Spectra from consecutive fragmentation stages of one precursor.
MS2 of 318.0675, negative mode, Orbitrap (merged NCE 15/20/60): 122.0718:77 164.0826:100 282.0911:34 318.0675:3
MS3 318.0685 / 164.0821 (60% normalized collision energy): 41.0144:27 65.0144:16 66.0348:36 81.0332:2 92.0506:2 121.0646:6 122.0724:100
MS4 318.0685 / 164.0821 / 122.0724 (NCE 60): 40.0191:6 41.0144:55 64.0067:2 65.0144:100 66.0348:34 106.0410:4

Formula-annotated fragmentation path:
C12H17ClN3O3S-, minus C4H7ClO2S gives C8H10N3O-, minus C2H2O gives C6H8N3-
adduct	[M+Cl]-
formula	C12H17N3O3S
smiles	CC(=O)Nc1cc(C2CC2)nn1C1CCS(=O)(=O)C1
